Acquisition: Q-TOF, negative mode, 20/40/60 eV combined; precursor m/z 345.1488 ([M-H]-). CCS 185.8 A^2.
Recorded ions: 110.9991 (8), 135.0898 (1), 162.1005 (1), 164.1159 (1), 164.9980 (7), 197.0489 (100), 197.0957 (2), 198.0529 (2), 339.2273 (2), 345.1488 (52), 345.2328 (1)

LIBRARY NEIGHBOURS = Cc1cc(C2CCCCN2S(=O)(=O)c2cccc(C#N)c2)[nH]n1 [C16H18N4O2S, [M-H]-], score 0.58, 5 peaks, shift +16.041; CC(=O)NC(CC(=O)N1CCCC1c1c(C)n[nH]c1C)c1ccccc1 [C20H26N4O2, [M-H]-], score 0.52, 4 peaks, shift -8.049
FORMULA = C18H23ClN4O
PRECURSOR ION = C18H22ClN4O-
FRAGMENTS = 197.0489 C9H10ClN2O-; 110.9991 C6H4Cl-
GROUPS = urea; benzene ring; pyrrolidine; pyrazole; aryl chloride
SMILES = CC(NC(=O)N1CCCC1Cc1ccnn1C)c1ccc(Cl)cc1
